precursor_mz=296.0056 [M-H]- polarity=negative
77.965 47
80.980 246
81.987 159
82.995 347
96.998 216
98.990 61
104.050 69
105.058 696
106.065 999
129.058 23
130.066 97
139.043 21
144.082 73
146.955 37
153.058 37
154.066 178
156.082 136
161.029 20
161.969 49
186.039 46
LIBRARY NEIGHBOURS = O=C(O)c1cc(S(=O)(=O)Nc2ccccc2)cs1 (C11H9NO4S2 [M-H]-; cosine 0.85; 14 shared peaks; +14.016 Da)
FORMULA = C12H11NO4S2
FRAGMENTS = 106.065 C7H8N-, 104.050 C7H6N-, 82.995 C4H3S-, 81.987 C4H2S-, 80.980 C4HS-
SMILES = Cc1cccc(NS(=O)(=O)c2ccsc2)c1C(=O)O
INSTRUMENT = Bruker timsTOF Pro 2
COLLISION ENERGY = 60 eV
CCS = 167.4
